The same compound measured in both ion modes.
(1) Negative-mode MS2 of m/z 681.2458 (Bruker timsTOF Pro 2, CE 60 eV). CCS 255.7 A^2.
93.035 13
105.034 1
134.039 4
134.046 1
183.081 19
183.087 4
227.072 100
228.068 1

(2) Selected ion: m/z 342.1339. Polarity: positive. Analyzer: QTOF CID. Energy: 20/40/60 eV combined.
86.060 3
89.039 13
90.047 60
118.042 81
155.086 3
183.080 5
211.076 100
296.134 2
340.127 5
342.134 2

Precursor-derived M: 341.1265 from 681.2458 as [2M-H]-, 341.1266 from 342.1339 as [M+H]+.
1. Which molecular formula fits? C19H19NO5
2. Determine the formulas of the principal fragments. from the [2M-H]- precursor, 183.081 C13H11O-, 134.039 C8H6O2-, 93.035 C6H5O-
3. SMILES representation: O=C(O)C1COCCN1C(=O)c1ccc(COc2ccccc2)cc1
